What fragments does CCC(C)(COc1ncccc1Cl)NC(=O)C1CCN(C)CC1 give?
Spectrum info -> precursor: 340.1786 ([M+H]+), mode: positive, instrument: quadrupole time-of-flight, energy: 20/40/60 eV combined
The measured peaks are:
86.097:2 93.058:6 96.082:3 98.097:4 107.074:3 108.082:40 124.100:4 125.108:38 126.094:21 130.006:3 211.181:100 340.180:58
CCS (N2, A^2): 180.6
